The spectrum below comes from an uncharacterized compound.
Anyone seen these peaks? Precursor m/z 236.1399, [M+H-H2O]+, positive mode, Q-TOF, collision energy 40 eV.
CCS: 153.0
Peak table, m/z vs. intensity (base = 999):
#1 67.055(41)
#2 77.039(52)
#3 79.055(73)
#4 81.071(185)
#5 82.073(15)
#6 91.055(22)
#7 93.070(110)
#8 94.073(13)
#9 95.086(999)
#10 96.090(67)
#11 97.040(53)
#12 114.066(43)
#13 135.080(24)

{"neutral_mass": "253.1426", "precursor_ion": "C12H18N3O2+", "fragments": "95.086 C7H11+, 93.070 C7H9+, 81.071 C6H9+", "formula": "C12H19N3O3", "rdbe": "5", "groups": "amide; alcohol", "smiles": "c1(C(C)NC(=O)CC2(O)CCCCC2)ncon1"}
